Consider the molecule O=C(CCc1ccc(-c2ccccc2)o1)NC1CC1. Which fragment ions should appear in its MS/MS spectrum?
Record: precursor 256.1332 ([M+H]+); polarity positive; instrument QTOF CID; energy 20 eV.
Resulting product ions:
79.055 8 C6H7+
105.034 8 C7H5O+
107.049 33 C7H7O+
150.092 100 C9H12NO+
157.065 11 C11H9O+
171.078 3
228.140 7 C15H18NO+
256.134 31 C16H18NO2+
CCS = 157.5
